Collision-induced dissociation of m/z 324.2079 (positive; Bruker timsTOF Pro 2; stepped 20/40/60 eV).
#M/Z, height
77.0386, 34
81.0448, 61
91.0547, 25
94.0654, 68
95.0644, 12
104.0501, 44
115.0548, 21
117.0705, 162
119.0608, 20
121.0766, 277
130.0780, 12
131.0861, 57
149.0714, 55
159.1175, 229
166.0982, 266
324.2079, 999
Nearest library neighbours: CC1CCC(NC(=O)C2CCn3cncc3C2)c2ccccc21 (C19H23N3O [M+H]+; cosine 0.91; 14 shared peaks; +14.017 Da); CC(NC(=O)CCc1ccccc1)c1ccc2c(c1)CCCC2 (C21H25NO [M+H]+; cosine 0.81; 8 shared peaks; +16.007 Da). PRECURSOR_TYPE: [M+H]+. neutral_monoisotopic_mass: 323.1998. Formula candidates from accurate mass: C18H30NO2P (-2.5 ppm), C20H25N3O (+2.7 ppm), C19H30ClNO (-3.0 ppm), C15H31FNO3P (-6.0 ppm); 16 CHNOPSFCl formulas within 10 ppm. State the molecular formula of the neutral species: C20H25N3O. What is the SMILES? CC(NC(=O)C1CCn2cncc2C1)c1ccc2c(c1)CCCC2. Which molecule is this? N-[1-(5,6,7,8-tetrahydronaphthalen-2-yl)ethyl]-5H,6H,7H,8H-imidazo[1,5-a]pyridine-7-carboxamide.
